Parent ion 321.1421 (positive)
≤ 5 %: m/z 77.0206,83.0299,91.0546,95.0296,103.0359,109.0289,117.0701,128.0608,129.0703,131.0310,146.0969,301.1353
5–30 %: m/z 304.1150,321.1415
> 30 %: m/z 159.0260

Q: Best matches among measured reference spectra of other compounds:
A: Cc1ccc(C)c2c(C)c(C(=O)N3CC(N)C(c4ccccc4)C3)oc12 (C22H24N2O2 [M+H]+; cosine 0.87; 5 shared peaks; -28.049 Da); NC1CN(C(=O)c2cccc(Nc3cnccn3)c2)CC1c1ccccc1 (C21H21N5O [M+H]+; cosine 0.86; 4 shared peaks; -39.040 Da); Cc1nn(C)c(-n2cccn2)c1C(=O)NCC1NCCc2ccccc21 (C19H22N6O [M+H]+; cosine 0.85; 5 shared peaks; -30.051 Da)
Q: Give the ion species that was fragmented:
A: [M+H]+
Q: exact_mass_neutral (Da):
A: 320.1336
Q: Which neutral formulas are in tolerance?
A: C16H23ClF2O2 (-2.0 ppm), C9H20ClF3N6O (+2.8 ppm), C17H18F2N2O2 (+3.7 ppm), C12H19ClF2N6 (+6.4 ppm); 46 CHNOPSFCl formulas within 10 ppm
Q: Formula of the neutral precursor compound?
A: C17H18F2N2O2
Q: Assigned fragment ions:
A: 304.1150 C17H16F2NO2+; 301.1353 C17H18FN2O2+; 159.0260 C7H5F2O2+
Q: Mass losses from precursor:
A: H3N (ammonia) to 304.1150; FH (hydrogen fluoride) to 301.1353
Q: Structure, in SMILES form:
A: c1(C(=O)N2CC(N)C(c3ccccc3)C2)oc(C(F)F)cc1C
Q: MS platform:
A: Bruker timsTOF Pro 2
Q: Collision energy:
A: stepped 20/40/60 eV
Q: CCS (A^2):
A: 177.3
